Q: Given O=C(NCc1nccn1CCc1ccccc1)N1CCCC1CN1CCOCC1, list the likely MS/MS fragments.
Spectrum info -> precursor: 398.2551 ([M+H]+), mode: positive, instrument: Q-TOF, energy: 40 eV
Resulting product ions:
84.081   47, 105.071   72, 171.150   28, 185.108   39, 228.113   100
